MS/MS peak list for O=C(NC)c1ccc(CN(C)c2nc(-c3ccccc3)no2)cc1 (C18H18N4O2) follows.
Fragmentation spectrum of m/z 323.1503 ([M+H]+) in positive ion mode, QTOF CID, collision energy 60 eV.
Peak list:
**+++ (30-100%)** 120.0814 [C8H10N+]
**++ (5-30%)** 90.0475 [C7H6+]	91.0554 [C7H7+]	118.0424	107.0500 [C7H7O+]	77.0398 [C6H5+]	119.0736 [C8H9N+]
**+ (0-5%)** 89.0396 [C7H5+]
CCS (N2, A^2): 173.9
